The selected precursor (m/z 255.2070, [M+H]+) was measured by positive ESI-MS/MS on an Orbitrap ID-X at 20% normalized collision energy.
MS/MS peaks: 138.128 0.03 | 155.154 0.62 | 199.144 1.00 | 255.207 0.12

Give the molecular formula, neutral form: C14H26N2O2
SMILES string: CC(C)(C)OC(=O)N1CCCCC12CCCNC2
